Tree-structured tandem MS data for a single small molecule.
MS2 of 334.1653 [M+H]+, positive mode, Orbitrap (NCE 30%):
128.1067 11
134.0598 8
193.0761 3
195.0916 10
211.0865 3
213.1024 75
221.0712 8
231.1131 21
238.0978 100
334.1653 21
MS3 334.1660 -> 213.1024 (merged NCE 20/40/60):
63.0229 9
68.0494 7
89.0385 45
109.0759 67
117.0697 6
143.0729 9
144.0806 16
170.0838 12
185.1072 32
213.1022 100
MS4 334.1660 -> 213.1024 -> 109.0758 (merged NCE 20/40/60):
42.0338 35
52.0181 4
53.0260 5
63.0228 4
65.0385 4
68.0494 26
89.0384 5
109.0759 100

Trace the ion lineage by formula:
C19H20N5O+ -(C6H7N3)-> C13H13N2O+ -(C7H4O)-> C6H9N2+
What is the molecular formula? C19H19N5O
Elucidated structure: Cc1cc(C)n(Cc2cccc(C(=O)NN=Cc3cccnc3)c2)n1
